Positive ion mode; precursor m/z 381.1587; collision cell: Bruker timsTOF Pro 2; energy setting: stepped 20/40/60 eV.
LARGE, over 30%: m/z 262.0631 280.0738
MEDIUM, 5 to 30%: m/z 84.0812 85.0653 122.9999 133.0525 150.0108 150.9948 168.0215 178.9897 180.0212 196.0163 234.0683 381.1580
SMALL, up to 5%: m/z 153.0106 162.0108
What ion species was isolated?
[M+H]+
Formulas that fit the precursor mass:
C15H26FN2O6P (+0.5 ppm), C19H25ClN2O4 (+3.0 ppm), C13H24N4O9 (-7.6 ppm), C16H24F3N2O3P (+9.9 ppm); 102 CHNOPSFCl formulas within 10 ppm
Formula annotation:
C19H25ClN2O4
Assign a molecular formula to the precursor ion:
C19H26ClN2O4+
2D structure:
CC1(CO)CCN1C(=O)Cc1c(Cl)cccc1C(=O)N1CCC1(C)CO
